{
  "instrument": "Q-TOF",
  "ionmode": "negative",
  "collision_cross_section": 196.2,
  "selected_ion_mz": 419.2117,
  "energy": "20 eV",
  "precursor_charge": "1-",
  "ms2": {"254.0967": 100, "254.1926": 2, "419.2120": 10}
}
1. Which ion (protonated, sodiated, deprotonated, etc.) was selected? [M-H]-
2. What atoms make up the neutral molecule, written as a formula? C21H32N4O3S
3. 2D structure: CNS(=O)(=O)c1ccccc1N1CCN(C(=O)NCCC2CC3CCC2C3)CC1
